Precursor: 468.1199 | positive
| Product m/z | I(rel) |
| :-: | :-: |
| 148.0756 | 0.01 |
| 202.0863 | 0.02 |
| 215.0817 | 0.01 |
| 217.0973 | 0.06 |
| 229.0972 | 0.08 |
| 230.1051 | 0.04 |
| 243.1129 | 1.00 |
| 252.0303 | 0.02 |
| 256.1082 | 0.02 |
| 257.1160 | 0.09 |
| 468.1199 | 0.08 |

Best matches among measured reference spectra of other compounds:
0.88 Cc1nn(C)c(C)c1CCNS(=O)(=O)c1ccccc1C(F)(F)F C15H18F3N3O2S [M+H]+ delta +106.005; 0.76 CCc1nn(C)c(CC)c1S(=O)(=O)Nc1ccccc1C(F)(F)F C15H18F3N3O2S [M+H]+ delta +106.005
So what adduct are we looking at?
[M+H]+
Provide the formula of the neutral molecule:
C21H20F3N3O4S
Give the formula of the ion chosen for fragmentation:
C21H21F3N3O4S+
Write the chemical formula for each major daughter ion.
243.1129 C14H15N2O2+; 229.0972 C13H13N2O2+; 217.0973 C12H13N2O2+
Compound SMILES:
CCOc1ccc(-c2ccc(=O)n(CCNS(=O)(=O)c3ccccc3C(F)(F)F)n2)cc1
Instrument:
Orbitrap ID-X
Collision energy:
NCE 30%
